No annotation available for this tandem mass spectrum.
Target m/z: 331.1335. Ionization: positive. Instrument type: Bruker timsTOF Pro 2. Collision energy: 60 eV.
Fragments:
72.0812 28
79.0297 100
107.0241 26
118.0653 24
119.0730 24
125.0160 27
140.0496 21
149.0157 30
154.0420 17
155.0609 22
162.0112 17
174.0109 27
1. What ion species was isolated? [M+H]+
2. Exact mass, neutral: 330.1247
3. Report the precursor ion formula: C17H20ClN4O+
4. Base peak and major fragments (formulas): 149.0157 C9H6Cl+, 125.0160 C7H6Cl+, 107.0241 C5H3N2O+, 79.0297 C4H3N2+, 72.0812 C4H10N+
5. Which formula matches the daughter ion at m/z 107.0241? C5H3N2O+
6. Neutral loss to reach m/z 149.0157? C8H14N4O
7. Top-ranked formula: C17H19ClN4O
8. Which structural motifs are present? tertiary amine; aniline nitrogen; nitrile; benzene ring; pyrrolidine; aryl chloride
9. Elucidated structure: C(CNc1oc(C)nc1C#N)(c1ccccc1Cl)N1CCCC1
